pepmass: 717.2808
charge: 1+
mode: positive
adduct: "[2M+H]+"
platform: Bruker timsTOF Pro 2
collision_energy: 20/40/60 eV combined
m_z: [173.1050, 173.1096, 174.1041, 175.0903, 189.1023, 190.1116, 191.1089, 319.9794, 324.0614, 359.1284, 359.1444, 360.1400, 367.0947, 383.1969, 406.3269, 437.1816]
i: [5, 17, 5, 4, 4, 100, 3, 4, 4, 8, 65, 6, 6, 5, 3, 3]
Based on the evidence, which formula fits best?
C19H22N2O3S
What's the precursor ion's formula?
C38H45N4O6S2+
Rings/DBs:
10
Best-matching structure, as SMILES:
CCc1ccc(S(=O)(=O)N2CCCc3cccc(NC(C)=O)c32)cc1
